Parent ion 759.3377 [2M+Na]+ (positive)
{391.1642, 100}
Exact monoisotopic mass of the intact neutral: 368.1736. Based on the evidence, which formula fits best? C21H24N2O4. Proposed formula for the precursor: C42H48N4NaO8+. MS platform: Bruker timsTOF Pro 2. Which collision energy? 40 eV. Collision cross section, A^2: 275.4.
